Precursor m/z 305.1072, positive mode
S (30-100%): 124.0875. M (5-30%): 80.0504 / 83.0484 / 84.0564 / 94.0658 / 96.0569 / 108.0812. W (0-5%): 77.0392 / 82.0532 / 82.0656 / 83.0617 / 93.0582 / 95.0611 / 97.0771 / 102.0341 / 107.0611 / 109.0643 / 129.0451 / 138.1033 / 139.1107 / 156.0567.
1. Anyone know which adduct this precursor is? [M+H]+
2. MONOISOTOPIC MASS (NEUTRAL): 304.0994
3. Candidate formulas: C14H16N4O2S (+1.7 ppm), C9H20O11 (-2.1 ppm), C10H16N4O7 (-6.5 ppm), C14H13FN4O3 (+9.1 ppm); 51 CHNOPSFCl formulas within 10 ppm
4. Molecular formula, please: C14H16N4O2S
5. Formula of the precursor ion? C14H17N4O2S+
6. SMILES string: CC(C)(C)c1cc(NS(=O)(=O)c2ccc(C#N)cc2)[nH]n1
7. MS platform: Bruker timsTOF Pro 2
8. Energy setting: 60 eV
9. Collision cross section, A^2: 178.6
